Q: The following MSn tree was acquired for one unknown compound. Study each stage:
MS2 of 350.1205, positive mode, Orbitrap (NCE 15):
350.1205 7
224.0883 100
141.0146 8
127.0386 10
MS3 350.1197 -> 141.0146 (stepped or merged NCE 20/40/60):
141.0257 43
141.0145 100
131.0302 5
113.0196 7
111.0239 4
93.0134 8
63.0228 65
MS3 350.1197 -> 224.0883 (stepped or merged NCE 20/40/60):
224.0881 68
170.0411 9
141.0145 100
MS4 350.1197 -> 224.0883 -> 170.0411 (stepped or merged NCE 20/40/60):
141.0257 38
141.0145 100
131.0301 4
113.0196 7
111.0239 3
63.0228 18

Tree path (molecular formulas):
C18H18F2NO4+ -(C11H15NO3)-> C7H3F2O+
C18H18F2NO4+ -(C6H6O3)-> C12H12F2NO+ -(C4H6)-> C8H6F2NO+
So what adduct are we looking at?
[M+H]+
Elemental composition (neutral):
C18H17F2NO4
Identify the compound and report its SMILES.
Cc1cc(OC2CCN(C(=O)c3c(F)cccc3F)CC2)cc(=O)o1
